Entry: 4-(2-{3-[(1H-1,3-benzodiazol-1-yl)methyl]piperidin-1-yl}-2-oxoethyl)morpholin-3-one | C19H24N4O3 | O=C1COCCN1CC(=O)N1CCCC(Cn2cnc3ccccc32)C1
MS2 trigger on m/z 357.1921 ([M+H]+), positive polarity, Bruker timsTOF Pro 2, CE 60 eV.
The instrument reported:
86.0610|1.00 [C4H8NO+]
92.0503|0.02 [C6H6N+]
98.0971|0.12 [C6H12N+]
114.0556|0.34 [C5H8NO2+]
119.0610|0.08 [C7H7N2+]
133.0766|0.08 [C8H9N2+]
142.0508|0.03 [C6H8NO3+]
Ion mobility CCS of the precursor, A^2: 178.2
